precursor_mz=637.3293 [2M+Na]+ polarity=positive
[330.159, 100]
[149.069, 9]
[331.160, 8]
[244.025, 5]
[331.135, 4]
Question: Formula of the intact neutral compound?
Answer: C16H22FN3O2
Question: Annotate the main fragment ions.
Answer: 330.159 C16H22FN3NaO2+; 149.069 C6H10N2NaO+
Question: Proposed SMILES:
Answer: Cc1cc(NC(C)C(=O)N(C)CC(=O)NC2CC2)ccc1F
Question: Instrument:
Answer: Bruker timsTOF Pro 2
Question: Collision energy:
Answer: 60 eV
Question: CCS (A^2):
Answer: 235.6
